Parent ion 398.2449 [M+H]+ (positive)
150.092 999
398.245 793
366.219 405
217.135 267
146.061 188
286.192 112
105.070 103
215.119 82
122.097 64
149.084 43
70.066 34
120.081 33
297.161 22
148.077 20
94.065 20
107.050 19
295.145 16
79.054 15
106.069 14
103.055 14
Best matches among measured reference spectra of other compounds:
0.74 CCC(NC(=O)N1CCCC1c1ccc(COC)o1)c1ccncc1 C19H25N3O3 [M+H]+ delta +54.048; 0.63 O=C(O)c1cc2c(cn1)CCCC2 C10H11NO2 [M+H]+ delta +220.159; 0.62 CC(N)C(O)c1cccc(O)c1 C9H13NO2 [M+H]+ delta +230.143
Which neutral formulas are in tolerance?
C15H33ClFN7O2 (+2.0 ppm), C23H31N3O3 (+2.7 ppm), C17H36ClN3O5 (+8.2 ppm), C15H30F3N7O2 (-9.3 ppm); 50 CHNOPSFCl formulas within 10 ppm
Formula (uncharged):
C23H31N3O3
Interpreted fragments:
366.219 C22H28N3O2+; 286.192 C17H24N3O+; 217.135 C13H17N2O+; 215.119 C13H15N2O+; 150.092 C9H12NO+; 146.061 C9H8NO+; 122.097 C8H12N+; 105.070 C8H9+
Are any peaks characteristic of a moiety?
70.066 = pyrrolinium (proline/pyrrolidine immonium)
What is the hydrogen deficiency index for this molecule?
10
Structural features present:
methoxy; tertiary amine; urea; benzene ring; pyrrolidine; furan
Structural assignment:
COCc1ccc(C2CCCN2C(=O)NCc2cccc(CN3CCCC3)c2)o1
MS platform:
Bruker timsTOF Pro 2
Energy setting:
stepped 20/40/60 eV
CCS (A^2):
186.0
